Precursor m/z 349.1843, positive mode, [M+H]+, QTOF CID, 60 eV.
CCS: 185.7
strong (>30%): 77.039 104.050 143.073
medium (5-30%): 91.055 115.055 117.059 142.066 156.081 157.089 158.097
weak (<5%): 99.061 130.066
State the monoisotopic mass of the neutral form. 348.1762. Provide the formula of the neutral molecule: C18H22F2N4O. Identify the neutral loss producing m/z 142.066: C11H14FN3. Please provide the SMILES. C1CCC(F)(F)CC1C(=O)NC(C)(C)c1cn(-c2ccccc2)nn1. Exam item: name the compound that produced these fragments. 3,3-difluoro-N-[2-(1-phenyl-1H-1,2,3-triazol-4-yl)propan-2-yl]cyclohexane-1-carboxamide.
